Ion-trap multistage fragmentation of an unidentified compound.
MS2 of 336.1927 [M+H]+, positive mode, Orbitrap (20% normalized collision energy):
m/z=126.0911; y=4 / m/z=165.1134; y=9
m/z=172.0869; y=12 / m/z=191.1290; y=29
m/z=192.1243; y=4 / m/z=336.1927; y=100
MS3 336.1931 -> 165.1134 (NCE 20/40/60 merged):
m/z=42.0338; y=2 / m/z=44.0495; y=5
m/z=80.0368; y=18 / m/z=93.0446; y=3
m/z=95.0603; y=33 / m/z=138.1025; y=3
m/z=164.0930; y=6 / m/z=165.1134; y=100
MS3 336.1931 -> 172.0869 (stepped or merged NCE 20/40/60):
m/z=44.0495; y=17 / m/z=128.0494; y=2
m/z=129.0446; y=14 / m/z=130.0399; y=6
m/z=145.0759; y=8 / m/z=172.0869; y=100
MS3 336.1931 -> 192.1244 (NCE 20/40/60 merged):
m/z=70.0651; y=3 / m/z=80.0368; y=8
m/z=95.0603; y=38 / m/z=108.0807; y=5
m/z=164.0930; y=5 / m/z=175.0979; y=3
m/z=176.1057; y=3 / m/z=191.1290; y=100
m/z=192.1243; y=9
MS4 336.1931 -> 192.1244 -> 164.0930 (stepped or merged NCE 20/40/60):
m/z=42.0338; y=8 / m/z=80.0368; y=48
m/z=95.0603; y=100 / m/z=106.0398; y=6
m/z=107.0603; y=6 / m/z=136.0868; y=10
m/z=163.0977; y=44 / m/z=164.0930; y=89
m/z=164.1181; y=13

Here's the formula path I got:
C18H22N7+ -(C10H9N3)-> C8H13N4+
C18H22N7+ -(C8H12N4)-> C10H10N3+
C18H22N7+ -(C9H8N2)-> C9H14N5+ -(C2H4)-> C7H10N5+
What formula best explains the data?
C18H21N7
Tentative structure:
CN(C)c1cc(N2CCN(c3ncnc4ccccc34)CC2)ncn1
